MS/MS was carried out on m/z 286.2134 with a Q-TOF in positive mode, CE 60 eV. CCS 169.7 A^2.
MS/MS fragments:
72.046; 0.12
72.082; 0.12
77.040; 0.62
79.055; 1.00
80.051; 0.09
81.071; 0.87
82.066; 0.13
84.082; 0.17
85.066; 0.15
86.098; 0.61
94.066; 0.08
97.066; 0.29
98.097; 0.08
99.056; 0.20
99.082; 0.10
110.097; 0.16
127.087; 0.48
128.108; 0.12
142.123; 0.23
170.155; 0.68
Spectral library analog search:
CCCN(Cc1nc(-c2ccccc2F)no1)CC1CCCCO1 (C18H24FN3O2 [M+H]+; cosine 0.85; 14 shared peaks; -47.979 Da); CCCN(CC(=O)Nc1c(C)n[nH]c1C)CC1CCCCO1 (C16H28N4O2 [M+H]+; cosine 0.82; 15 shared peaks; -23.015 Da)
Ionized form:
[M+H]+
Identify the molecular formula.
C14H27N3O3
Fragment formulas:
170.155 C10H20NO+, 142.123 C8H16NO+, 127.087 C6H11N2O+, 99.056 C4H7N2O+, 97.066 C6H9O+, 86.098 C5H12N+, 81.071 C6H9+, 79.055 C6H7+
SMILES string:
CCCN(CCC(=O)NC(=O)NC)CC1CCCCO1
